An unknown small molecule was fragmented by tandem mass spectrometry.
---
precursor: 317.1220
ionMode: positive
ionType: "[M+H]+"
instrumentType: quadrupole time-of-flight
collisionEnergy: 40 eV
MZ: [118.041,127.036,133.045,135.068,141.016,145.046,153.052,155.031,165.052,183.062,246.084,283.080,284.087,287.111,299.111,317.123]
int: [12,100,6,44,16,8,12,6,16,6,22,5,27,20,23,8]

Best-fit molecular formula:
C16H14F2N4O
Which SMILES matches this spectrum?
Fc1ccc(C2OCCC2Nc2ncnc3[nH]ccc23)cc1F
